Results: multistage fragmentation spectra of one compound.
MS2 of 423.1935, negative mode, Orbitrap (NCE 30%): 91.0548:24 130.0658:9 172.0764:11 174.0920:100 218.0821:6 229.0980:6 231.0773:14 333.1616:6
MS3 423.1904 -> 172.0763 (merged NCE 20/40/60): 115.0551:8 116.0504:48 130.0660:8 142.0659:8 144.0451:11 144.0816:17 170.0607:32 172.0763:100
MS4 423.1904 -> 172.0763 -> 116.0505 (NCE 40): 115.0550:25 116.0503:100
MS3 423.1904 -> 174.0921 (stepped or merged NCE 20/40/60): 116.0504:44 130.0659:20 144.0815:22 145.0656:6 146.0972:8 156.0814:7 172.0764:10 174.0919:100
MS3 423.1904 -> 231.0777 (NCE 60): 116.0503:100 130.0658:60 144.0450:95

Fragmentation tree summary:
C24H27N2O5- -(C13H17NO4)-> C11H10NO- -(C3H4O)-> C8H6N-
C24H27N2O5- -(C13H15NO4)-> C11H12NO-
C24H27N2O5- -(C12H16O2)-> C12H11N2O3-
1. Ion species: [M-H]-
2. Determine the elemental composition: C24H28N2O5
3. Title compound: benazepril
4. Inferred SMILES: CCOC(=O)C(CCc1ccccc1)NC1CCc2ccccc2N(CC(=O)O)C1=O
